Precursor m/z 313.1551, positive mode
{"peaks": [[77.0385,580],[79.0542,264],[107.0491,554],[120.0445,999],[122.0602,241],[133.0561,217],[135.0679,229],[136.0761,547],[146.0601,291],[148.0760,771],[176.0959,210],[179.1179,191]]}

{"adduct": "[M+H]+", "formula": "C18H20N2O3", "fragments": "148.0760 C9H10NO+, 136.0761 C8H10NO+, 120.0445 C7H6NO+, 107.0491 C7H7O+, 77.0385 C6H5+", "smiles": "c1ccc(N2CCN(C(=O)COc3ccccc3)CC2)c(O)c1", "name": "1-[4-(2-hydroxyphenyl)piperazin-1-yl]-2-phenoxyethan-1-one", "instrument": "Bruker timsTOF Pro 2", "collision_energy": "40 eV", "ccs": "169.7"}
